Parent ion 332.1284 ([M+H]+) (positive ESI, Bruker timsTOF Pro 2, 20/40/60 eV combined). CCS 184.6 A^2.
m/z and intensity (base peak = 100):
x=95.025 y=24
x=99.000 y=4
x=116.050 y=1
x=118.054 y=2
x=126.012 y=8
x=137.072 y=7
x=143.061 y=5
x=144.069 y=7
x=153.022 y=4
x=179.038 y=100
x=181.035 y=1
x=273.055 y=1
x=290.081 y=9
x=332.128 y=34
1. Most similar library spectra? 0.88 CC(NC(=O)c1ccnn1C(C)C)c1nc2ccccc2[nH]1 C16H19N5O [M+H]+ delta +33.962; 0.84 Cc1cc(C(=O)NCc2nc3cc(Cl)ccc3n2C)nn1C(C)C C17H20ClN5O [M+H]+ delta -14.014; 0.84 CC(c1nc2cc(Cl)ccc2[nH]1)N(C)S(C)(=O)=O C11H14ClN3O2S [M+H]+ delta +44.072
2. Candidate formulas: C9H17F4N7S (+2.7 ppm), C16H18ClN5O (+3.4 ppm), C9H23FN5O3PS (-9.7 ppm); 59 CHNOPSFCl formulas within 10 ppm
3. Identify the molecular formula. C16H18ClN5O
4. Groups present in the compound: amide, benzene ring, imidazole, pyrazole, aryl chloride
5. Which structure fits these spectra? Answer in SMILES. n1(C(C)C)nccc1C(=O)NC(C)c1nc2cc(Cl)ccc2[nH]1
6. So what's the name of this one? N-[1-(5-chloro-1H-1,3-benzodiazol-2-yl)ethyl]-1-(propan-2-yl)-1H-pyrazole-5-carboxamide
